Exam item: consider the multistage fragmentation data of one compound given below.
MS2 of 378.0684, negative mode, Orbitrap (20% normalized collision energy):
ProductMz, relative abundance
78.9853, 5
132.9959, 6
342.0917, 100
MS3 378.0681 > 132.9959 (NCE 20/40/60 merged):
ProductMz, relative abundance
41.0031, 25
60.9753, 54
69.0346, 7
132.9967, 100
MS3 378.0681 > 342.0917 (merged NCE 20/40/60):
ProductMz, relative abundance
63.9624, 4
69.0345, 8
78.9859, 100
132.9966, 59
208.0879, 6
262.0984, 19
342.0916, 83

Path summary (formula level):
C17H17ClN3O3S- -(C13H12ClN3)-> C4H5O3S-
C17H17ClN3O3S- -(ClH)-> C17H16N3O3S-
Q: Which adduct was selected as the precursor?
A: [M+Cl]-
Q: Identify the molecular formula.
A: C17H17N3O3S
Q: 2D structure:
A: CS(=O)(=O)CCC(=O)Nc1ccc(-n2cnc3ccccc32)cc1
